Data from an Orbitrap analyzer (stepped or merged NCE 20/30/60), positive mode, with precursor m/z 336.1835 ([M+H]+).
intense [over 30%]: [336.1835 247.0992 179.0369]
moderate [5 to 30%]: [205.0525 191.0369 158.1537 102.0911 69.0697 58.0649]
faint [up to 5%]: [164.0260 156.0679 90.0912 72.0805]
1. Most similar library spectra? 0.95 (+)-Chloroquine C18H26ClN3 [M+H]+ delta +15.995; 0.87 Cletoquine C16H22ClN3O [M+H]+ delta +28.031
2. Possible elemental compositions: C18H26ClN3O (-0.6 ppm), C15H29NO5S (-1.3 ppm), C16H30FNOS2 (+2.8 ppm), C13H26ClF4N3 (+3.2 ppm), C14H27FN3O3P (-3.5 ppm); 13 CHNOPSFCl formulas within 5 ppm
3. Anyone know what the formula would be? C18H26ClN3O
4. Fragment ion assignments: 247.0992 C14H16ClN2+, 205.0525 C11H10ClN2+, 191.0369 C10H8ClN2+, 179.0369 C9H8ClN2+, 158.1537 C9H20NO+, 102.0911 C5H12NO+, 69.0697 C5H9+, 58.0649 C3H8N+
5. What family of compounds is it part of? Quinolines and derivatives / Aminoquinolines and derivatives
6. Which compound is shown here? Hydroxychloroquine
7. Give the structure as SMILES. CCN(CCO)CCCC(C)Nc1ccnc2cc(Cl)ccc12
